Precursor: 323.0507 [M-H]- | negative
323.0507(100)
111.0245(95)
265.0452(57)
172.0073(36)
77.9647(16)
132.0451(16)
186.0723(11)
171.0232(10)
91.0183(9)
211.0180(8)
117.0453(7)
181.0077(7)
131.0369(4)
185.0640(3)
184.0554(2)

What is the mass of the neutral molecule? 324.0580. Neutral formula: C14H13FN2O4S. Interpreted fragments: 171.0232 C6H7N2O2S-, 132.0451 C8H6NO-, 77.9647 NO2S-. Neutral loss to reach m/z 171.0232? C8H5FO2. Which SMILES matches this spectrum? NS(=O)(=O)c1ccc(NC(=O)COc2ccc(F)cc2)cc1. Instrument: Bruker timsTOF Pro 2. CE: stepped 20/40/60 eV. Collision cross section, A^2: 175.9.
